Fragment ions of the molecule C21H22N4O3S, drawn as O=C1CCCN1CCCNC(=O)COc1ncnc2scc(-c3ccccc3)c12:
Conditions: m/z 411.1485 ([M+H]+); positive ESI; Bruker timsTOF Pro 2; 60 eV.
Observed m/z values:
[
98.061 : 4 [C5H8NO+]
115.055 : 2
126.092 : 7 [C7H12NO+]
140.050 : 5
159.027 : 3
167.061 : 6
184.023 : 7
186.038 : 21
198.038 : 3
211.033 : 100 [C12H7N2S+]
213.030 : 6
213.048 : 8 [C12H9N2S+]
214.033 : 3
241.044 : 15 [C13H9N2OS+]
]
